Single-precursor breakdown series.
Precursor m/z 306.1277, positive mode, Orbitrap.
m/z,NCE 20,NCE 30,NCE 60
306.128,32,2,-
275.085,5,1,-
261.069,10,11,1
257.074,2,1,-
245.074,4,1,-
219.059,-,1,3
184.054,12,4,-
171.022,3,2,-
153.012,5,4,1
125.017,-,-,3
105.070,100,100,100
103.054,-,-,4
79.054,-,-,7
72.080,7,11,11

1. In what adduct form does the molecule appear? [M+H]+
2. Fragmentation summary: 261.069 C13H13N2O2S+, 184.054 C7H10N3OS+, 105.070 C8H9+
3. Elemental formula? C15H19N3O2S
4. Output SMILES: CNC(=O)Cn1c(CO)cnc1SCc1ccccc1C
